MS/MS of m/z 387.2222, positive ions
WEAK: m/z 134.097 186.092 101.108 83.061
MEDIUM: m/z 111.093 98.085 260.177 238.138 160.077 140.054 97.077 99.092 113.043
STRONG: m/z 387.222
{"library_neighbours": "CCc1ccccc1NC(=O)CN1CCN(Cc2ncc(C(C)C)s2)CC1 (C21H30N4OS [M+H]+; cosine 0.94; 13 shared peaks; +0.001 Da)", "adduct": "[M+H]+", "candidate_formulas": "C22H36Cl2O (+1.6 ppm), C18H28F6N2 (-1.9 ppm), C21H30N4OS (+2.3 ppm), C20H34O5S (+5.8 ppm), C15H35N2O7P (-8.5 ppm); 60 CHNOPSFCl formulas within 10 ppm", "formula": "C21H30N4OS", "fragments": "260.177 C15H22N3O+, 238.138 C12H20N3S+, 160.077 C10H10NO+, 111.093 C6H11N2+, 98.085 C5H10N2+", "smiles": "Cc1cccc(NC(=O)CN2CCN(Cc3ncc(C(C)C)s3)CC2)c1C", "name": "N-(2,3-dimethylphenyl)-2-(4-{[5-(propan-2-yl)-1,3-thiazol-2-yl]methyl}piperazin-1-yl)acetamide", "instrument": "Bruker timsTOF Pro 2", "collision_energy": "20/40/60 eV combined", "ccs": "202.3"}
